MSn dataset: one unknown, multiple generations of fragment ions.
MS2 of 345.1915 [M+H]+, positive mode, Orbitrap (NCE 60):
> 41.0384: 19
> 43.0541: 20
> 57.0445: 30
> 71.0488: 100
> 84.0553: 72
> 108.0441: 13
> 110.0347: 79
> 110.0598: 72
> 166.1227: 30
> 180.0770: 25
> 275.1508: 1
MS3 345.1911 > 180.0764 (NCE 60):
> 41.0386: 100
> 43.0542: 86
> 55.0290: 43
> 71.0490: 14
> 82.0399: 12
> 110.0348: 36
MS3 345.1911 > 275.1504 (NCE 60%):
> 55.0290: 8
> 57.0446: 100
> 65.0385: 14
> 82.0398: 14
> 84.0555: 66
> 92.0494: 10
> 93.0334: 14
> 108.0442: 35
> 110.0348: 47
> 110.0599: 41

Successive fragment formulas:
C18H25N4O3+ -(C10H15NO)-> C8H10N3O2+
C18H25N4O3+ -(C4H6O)-> C14H19N4O2+
Formula: C18H24N4O3
Smiles: CCCCOc1ccc(NC(=O)Nc2cnn(C3CCOC3)c2)cc1
